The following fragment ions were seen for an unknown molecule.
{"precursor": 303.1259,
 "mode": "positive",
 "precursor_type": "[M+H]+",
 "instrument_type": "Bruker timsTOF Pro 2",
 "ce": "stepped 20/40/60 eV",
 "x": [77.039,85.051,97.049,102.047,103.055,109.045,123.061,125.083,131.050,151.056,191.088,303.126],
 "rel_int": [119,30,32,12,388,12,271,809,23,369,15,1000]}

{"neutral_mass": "302.1179", "diagnostic_ions": "77.039 = phenyl", "formula": "C15H15FN4O2", "rdbe": "10", "smiles": "O=C(Nc1nncn1C1CC1)C1CCOc2c(F)cccc21"}
